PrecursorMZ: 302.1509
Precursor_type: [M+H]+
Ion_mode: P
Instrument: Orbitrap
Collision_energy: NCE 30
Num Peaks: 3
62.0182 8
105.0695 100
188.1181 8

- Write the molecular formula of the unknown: C16H19N3O3
- Output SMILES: Cc1ccccc1Cn1ccc(NC(=O)CCCC(=O)O)n1
